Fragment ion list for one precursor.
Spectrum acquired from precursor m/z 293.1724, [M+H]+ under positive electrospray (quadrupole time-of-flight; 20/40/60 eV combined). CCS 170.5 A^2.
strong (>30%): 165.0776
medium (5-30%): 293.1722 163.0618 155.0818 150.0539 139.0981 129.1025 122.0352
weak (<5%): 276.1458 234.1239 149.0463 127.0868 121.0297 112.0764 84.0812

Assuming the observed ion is [M+H]+, M is 293.1724 - 1.0073 = 292.1651 Da.
With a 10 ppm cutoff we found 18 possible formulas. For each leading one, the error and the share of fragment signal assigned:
C13H20N6O2 +1.2 ppm, 100%
C13H28N2OS2 +2.8 ppm, 85%
C8H21ClN10 +4.1 ppm, 95%
C12H24N2O6 +5.8 ppm, 76%
C11H19F3N6 +9.6 ppm, 92%
The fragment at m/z 112.0764 argues against C8H21ClN10, since only C13H20N6O2 gives a fit, namely C6H10NO+.
Formula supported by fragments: C13H20N6O2, +1.2 ppm, RDBE 7.
Fragment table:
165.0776 C7H9N4O+, loss of C6H12N2O
163.0618 C7H7N4O+, loss of C6H14N2O
155.0818 C7H11N2O2+, loss of C6H10N4
149.0463 C6H5N4O+, loss of C7H16N2O
139.0981 C6H11N4+, loss of C7H10N2O2
129.1025 C6H13N2O+, loss of C7H8N4O
122.0352 C5H4N3O+, loss of C8H17N3O
112.0764 C6H10NO+, loss of C7H11N5O
84.0812 C5H10N+, loss of C8H11N5O2; tetrahydropyridinium (piperidine type)
Record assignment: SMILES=c1(NC(=O)N2CCCC(C(N)=O)C2)cnc(N(C)C)nc1; formula=C13H20N6O2
